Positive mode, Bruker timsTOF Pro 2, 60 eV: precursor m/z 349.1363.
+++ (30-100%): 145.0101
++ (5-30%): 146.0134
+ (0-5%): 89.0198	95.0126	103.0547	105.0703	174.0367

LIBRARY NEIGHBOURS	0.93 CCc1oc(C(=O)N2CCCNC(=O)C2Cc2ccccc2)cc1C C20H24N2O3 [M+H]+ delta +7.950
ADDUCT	[M+H]+
NEUTRAL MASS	348.1285
FORMULA	C18H18F2N2O3
GROUPS	amide; lactam; benzene ring; furan
SMILES	O=C1NCCCN(C(=O)c2ccc(C(F)F)o2)C1Cc1ccccc1
